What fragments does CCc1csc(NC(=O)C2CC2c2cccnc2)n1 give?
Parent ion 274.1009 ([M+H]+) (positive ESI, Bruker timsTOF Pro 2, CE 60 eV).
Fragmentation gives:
89.039 0.07, 90.047 0.12, 91.055 0.81, 92.050 0.10, 114.025 0.39, 117.058 1.00, 118.065 0.38, 129.049 0.27
Collision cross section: 169.9
